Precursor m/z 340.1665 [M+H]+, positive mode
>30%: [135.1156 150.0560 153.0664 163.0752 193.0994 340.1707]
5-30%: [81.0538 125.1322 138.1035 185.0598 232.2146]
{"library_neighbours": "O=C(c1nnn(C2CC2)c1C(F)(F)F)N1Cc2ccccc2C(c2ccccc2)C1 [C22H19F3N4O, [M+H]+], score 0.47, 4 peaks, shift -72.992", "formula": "C19H21N3O3", "groups": "amide, benzene ring", "smiles": "Cc1onc(C2CC2)c1C(=O)NC(C)C(=O)N1CCc2ccccc21", "instrument": "Bruker timsTOF Pro 2", "collision_energy": "20/40/60 eV combined", "ccs": "194.2"}
